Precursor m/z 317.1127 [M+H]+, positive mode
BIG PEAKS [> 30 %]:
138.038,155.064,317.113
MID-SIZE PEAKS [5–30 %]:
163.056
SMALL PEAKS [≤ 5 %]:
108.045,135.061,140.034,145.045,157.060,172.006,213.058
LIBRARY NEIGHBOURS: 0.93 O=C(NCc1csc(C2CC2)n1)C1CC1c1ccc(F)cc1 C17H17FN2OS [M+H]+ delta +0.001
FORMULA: C17H17FN2OS
FRAGMENTS: 163.056 C10H8FO+, 138.038 C7H8NS+
SMILES: N(Cc1csc(C2CC2)n1)C(=O)C1CC1c1cccc(F)c1
INSTRUMENT: Bruker timsTOF Pro 2
COLLISION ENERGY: 20 eV
CCS: 179.6
